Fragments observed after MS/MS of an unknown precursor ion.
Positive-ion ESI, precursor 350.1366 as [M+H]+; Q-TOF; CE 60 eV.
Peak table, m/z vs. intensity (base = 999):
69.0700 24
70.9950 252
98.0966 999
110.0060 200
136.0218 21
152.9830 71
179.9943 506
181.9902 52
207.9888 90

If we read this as [M+H]+, the neutral should be 350.1366 - 1.0073 = 349.1293 Da.
The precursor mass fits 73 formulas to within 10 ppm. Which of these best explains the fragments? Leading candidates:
C14H24FN3O2S2 -0.2 ppm, 71%
C13H20FN3O7 +2.3 ppm, 76%
C11H22F3N3O4S +2.9 ppm, 88%
C17H23N3OS2 +3.1 ppm, 98%
The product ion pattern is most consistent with C17H23N3OS2 (mass error +3.1 ppm, RDBE 8).
Going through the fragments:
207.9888 C9H6NOS2+, loss of C8H18N2
179.9943 C8H6NS2+, loss of C9H18N2O
110.0060 C5H4NS+, loss of C12H20N2OS
98.0966 C6H12N+, loss of C11H12N2OS2
Proposed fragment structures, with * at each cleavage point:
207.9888 *C(=O)Cc1csc(-c2cccs2)n1
179.9943 *Cc1csc(-c2cccs2)n1
Identified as CN(C)CC1CCN(C(=O)Cc2csc(-c3cccs3)n2)CC1 (molecular formula C17H23N3OS2).
